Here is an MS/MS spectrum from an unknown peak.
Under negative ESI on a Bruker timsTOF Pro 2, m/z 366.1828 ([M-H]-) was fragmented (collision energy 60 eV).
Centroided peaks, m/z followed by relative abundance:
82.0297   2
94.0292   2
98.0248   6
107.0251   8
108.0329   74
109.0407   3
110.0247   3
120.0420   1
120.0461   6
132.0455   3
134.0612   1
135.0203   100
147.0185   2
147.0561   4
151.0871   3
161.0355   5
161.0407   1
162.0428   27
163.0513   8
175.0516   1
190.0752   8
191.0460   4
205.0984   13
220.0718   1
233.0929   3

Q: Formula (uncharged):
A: C21H25N3O3
Q: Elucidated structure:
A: C1C(=O)N(CCc2ccccc2)CC1C(=O)Nc1ccc(=O)n(CCC)c1
